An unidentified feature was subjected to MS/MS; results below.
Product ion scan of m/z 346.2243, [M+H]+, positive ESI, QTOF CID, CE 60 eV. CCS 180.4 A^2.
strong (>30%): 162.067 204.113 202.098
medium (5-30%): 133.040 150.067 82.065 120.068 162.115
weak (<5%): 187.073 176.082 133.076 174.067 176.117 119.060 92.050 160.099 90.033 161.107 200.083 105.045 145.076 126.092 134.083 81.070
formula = C18H27N5O2
rdbe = 8
smiles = c1(N2CCCC2)cc(CNC(=O)N2CCC(CC(N)=O)CC2)ccn1
